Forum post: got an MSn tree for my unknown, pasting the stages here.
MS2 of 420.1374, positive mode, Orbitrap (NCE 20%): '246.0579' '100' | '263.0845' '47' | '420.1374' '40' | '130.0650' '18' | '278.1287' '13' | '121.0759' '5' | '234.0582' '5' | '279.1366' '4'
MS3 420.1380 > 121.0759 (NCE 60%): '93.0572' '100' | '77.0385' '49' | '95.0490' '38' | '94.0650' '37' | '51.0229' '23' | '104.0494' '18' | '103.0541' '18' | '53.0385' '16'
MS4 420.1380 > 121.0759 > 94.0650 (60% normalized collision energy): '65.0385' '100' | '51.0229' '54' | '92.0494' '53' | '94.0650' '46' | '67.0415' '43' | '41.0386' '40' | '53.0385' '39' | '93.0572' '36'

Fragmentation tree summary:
C23H22N3O3S+ -(C16H13NO3S)-> C7H9N2+ -(CHN)-> C6H8N+
{"adduct": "[M+H]+", "formula": "C23H21N3O3S", "smiles": "O=C(Cc1c[nH]c2ccccc12)NCC(c1cccnc1)S(=O)(=O)c1ccccc1"}
